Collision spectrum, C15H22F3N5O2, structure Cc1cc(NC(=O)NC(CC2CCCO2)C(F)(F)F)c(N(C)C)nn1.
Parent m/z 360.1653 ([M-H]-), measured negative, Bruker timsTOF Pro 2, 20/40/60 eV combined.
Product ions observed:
major (> 30 %): 151.0993 [C7H11N4-]
moderate (5–30 %): 136.0761; 340.1602 [C15H20F2N5O2-]; 360.1662 [C15H21F3N5O2-]
